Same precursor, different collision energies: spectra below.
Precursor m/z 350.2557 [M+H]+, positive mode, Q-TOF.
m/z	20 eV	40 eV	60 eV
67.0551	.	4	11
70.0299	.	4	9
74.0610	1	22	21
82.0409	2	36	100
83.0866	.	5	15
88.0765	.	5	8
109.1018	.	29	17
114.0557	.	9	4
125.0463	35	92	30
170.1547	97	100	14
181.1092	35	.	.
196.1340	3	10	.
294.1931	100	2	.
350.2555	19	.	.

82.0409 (C3H4N3+) becomes the base peak at high energy, while 294.1931 (C14H24N5O2+) holds that role at low energy.
Q: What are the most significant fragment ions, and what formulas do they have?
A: 294.1931 C14H24N5O2+, 196.1340 C11H18NO2+, 181.1092 C8H13N4O+, 170.1547 C10H20NO+, 125.0463 C4H5N4O+, 109.1018 C8H13+, 83.0866 C6H11+, 82.0409 C3H4N3+
Q: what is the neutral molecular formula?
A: C18H31N5O2
Q: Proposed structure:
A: C1CN(C(=O)NCc2ncnn2C(C)(C)C)CC(C2CCCCC2)O1
